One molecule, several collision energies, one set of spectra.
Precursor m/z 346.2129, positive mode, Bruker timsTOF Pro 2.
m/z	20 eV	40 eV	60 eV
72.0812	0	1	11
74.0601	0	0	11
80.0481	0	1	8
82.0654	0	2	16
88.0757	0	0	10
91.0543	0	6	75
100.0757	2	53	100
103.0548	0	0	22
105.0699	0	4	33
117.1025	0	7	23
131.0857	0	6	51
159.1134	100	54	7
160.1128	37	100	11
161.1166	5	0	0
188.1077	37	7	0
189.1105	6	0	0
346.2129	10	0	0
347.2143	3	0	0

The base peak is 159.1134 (C7H15N2O2+) when the collision energy is low and 100.0757 (C5H10NO+) when it is high.
ADDUCT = [M+H]+
FORMULA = C19H27N3O3
SMILES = CC(=O)NCC1CN(C(=O)C2(c3ccccc3)CCNCC2)CCO1
NAME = N-{[4-(4-phenylpiperidine-4-carbonyl)morpholin-2-yl]methyl}acetamide
